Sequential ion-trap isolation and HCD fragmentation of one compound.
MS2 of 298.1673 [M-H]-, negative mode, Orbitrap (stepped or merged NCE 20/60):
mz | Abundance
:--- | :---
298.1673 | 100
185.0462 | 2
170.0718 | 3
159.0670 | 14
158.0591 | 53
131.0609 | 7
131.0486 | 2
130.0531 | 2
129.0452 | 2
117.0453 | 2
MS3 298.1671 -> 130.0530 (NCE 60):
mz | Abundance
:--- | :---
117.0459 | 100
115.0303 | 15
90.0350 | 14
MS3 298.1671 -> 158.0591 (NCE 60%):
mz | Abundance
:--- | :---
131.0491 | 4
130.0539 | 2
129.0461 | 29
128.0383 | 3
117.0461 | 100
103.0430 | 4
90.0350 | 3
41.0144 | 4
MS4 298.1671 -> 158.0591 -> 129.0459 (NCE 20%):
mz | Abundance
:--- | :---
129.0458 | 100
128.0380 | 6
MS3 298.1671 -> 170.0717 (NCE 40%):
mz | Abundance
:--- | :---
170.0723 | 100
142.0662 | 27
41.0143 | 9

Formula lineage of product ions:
C16H20N5O- -(C8H14NO)-> C8H6N4- -(HN2)-> C8H5N2-
What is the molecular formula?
C16H21N5O
Identify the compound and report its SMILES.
N1CCC(CCC(=O)Nc2ccc(-c3ncn[nH]3)cc2)CC1
